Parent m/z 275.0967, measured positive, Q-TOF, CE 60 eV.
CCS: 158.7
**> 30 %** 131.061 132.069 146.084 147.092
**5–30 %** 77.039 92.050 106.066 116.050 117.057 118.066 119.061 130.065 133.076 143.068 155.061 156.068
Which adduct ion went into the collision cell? [M+H]+
Anyone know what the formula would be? C13H14N4OS
What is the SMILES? c12ccccc1N(CC)CCN2C(=O)c1csnn1
